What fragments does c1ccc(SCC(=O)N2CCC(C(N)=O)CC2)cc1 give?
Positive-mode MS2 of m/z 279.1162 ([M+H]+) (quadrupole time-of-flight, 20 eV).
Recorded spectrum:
(84.081 80) [C5H10N+]
(112.076 1000) [C6H10NO+]
(123.027 115) [C7H7S+]
(129.103 711) [C6H13N2O+]
(234.095 133) [C13H16NOS+]
(262.090 127) [C14H16NO2S+]
(279.116 627) [C14H19N2O2S+]
